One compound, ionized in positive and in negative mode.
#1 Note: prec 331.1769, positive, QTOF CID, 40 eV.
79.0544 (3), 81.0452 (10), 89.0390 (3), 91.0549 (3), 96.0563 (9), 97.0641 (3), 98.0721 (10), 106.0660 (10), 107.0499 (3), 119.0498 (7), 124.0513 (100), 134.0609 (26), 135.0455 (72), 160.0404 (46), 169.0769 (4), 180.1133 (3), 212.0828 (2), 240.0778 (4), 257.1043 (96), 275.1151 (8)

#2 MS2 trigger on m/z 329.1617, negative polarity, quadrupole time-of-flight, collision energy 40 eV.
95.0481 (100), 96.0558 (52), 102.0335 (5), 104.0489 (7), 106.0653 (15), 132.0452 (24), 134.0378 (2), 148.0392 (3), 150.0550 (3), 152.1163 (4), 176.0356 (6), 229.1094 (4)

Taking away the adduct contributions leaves 330.1696 from 331.1769 as [M+H]+; 330.1690 from 329.1617 as [M-H]-.
Which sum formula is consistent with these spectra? C17H22N4O3. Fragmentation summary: from the [M+H]+ precursor, 257.1043 C13H13N4O2+; 160.0404 C9H6NO2+; 135.0455 C8H7O2+; 134.0609 C8H8NO+; 124.0513 C5H6N3O+. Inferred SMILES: CCC(C)n1ncc(NC(=O)NCc2cccc(C(=O)O)c2)c1C.
